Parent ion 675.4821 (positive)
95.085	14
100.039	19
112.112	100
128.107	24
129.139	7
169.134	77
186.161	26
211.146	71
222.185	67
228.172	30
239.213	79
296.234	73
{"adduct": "[2M+H]+", "formula": "C18H31N3O3", "groups": "amide", "smiles": "C1(CC(=O)NC2CCC(CNC(=O)CNC(C)=O)CC2)CCCC1", "name": "2-acetamido-N-{[(1r,4r)-4-(2-cyclopentylacetamido)cyclohexyl]methyl}acetamide", "instrument": "Bruker timsTOF Pro 2", "collision_energy": "60 eV", "ccs": "267.7"}
